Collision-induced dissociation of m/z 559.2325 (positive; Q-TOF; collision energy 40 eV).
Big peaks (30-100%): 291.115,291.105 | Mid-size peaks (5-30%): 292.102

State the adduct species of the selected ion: [2M+Na]+. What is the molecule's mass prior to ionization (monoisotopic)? 268.1212. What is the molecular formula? C16H16N2O2. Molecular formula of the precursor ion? C32H32N4NaO4+.
